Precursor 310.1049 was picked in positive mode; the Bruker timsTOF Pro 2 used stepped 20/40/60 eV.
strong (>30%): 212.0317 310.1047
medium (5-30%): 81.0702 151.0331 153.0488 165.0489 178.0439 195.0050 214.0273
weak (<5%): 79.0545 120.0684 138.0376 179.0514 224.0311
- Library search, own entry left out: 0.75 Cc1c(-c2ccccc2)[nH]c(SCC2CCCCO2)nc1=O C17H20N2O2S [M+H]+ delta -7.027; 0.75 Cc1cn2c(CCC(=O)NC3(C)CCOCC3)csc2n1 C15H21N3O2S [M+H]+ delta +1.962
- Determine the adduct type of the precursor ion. [M+H]+
- Candidate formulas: C11H20FN3O2S2 (-1.5 ppm), C14H19N3OS2 (+2.2 ppm), C11H17F6NS (-3.1 ppm), C12H21FNO3PS (+4.0 ppm), C8H19ClF3N5S (-8.3 ppm); 49 CHNOPSFCl formulas within 10 ppm
- what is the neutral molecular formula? C14H19N3OS2
- What's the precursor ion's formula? C14H20N3OS2+
- Compute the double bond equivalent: 7
- What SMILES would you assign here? Cc1sc2nc(SCC3CCCCO3)nc(N)c2c1C
